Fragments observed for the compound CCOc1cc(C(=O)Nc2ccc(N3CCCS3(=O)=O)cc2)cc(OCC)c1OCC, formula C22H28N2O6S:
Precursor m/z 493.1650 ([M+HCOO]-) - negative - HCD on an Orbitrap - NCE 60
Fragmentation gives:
44.998 [3]; 63.962 [100] "O2S-"; 296.080 [4]; 297.088 [6]; 323.103 [7]
324.112 [6]; 325.119 [16] "C18H17N2O4-"; 326.136 [2]; 353.151 [3] "C20H21N2O4-"
